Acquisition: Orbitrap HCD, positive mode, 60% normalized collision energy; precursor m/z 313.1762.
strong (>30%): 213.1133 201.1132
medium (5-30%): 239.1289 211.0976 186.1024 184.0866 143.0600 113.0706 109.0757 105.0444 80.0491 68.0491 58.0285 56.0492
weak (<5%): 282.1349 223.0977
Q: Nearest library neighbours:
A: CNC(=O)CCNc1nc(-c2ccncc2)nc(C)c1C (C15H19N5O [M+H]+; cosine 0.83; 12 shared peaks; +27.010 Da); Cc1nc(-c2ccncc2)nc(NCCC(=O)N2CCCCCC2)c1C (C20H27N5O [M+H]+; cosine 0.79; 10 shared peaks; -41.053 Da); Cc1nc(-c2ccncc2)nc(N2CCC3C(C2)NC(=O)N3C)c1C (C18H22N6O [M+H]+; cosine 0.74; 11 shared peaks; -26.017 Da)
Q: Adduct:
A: [M+H]+
Q: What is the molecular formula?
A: C16H20N6O
Q: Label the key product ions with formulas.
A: 213.1133 C12H13N4+; 201.1132 C11H13N4+; 56.0492 C3H6N+
Q: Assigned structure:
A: CNC(=O)NC1CN(c2nc(-c3ccncc3)nc(C)c2C)C1
